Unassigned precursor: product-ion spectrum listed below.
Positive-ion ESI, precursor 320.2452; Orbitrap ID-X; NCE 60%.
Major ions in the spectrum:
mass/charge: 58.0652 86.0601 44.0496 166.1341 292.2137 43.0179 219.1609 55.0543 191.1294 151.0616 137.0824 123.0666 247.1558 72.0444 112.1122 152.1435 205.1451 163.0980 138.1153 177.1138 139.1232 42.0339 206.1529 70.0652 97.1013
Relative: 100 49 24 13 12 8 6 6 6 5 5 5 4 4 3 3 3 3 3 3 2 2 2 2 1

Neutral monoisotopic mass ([M+H]+): 320.2452 - 1.0073 = 319.2379 Da
5 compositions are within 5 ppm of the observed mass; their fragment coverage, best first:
C17H29N5O +2.2 ppm, 100%
C14H30FN5O2 -1.3 ppm, 76%
C15H34N3O2P -2.9 ppm, 76%
C16H34ClN3O -3.5 ppm, 73%
C17H37NS2 +3.7 ppm, 55%
In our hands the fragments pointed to C17H29N5O: +2.2 ppm, RDBE 6.
Explained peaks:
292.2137 C15H26N5O+, loss of ethylene (C2H4)
219.1609 C12H19N4+, loss of C5H11NO
86.0601 C4H8NO+, loss of C13H22N4
58.0652 C3H8N+, loss of C14H22N4O
55.0543 C4H7+, loss of C13H23N5O
44.0496 C2H6N+, loss of C15H24N4O
43.0179 C2H3O+, loss of C15H27N5
Substructure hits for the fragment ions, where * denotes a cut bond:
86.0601 *CC(=O)N(C)C
55.0543 *C1CCC1
Pretty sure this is CC1CC(C)CN(c2nnc(C3CCC3)n2CC(=O)N(C)C)C1 - formula checks out as C17H29N5O.
